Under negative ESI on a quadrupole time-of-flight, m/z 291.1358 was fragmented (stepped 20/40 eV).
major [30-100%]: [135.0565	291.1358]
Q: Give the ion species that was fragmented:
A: [M-H]-
Q: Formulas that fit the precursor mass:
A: C8H20N8O2S (+0.3 ppm), C8H17F5N6 (-1.4 ppm), C15H20N2O4 (+2.6 ppm), C13H22F2N2OS (+3.4 ppm), C10H20F4N2O3 (+7.1 ppm); 24 CHNOPSFCl formulas within 10 ppm
Q: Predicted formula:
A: C15H20N2O4
Q: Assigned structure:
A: Cc1cccc(C(=O)NCC(C(=O)O)C2CCOCC2)n1
